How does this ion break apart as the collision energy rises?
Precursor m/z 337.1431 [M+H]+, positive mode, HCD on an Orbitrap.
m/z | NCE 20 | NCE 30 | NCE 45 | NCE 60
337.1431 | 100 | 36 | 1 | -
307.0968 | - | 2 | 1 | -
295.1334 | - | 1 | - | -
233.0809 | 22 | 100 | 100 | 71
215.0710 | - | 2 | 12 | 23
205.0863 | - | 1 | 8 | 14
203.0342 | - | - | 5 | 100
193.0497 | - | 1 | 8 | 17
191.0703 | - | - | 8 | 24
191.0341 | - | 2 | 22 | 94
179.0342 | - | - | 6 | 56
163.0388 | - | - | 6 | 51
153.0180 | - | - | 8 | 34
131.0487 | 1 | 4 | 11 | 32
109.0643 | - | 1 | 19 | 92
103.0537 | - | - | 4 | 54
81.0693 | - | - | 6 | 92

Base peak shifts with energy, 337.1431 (C21H21O4+) first, then 203.0342 (C11H7O4+) at the top of the ramp.
1. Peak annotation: 233.0809 C13H13O4+, 215.0710 C13H11O3+, 205.0863 C12H13O3+, 203.0342 C11H7O4+, 193.0497 C10H9O4+, 191.0703 C11H11O3+, 191.0341 C10H7O4+, 179.0342 C9H7O4+
2. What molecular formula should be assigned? C21H20O4
3. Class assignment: Flavonoids / Pyranoflavonoids
4. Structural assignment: COc1cc2c(c3c1C(=O)CC(c1ccccc1)O3)C1C(O2)C1(C)C
